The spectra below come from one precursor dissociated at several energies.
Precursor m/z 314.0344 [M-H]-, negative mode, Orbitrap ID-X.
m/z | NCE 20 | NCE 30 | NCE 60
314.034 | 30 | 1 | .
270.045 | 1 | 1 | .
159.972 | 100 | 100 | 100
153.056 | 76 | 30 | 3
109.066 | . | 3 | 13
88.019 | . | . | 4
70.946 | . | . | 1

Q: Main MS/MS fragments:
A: 159.972 C6H4Cl2N-, 153.056 C8H9O3-, 109.066 C7H9O-
Q: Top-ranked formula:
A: C14H15Cl2NO3
Q: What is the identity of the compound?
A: (1R,2S)-VU0155041
Q: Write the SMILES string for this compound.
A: O=C(O)C1CCCCC1C(=O)Nc1cc(Cl)cc(Cl)c1
